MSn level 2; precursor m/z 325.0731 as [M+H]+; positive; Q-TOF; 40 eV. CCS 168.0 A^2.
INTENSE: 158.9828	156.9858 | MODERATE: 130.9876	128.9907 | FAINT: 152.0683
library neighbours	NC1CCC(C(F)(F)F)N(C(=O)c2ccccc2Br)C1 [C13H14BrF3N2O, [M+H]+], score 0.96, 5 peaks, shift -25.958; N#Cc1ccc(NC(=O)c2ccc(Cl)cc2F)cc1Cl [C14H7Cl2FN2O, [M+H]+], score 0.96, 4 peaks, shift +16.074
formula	C13H13ClF4N2O
smiles	NC1CCC(C(F)(F)F)N(C(=O)c2cccc(F)c2Cl)C1
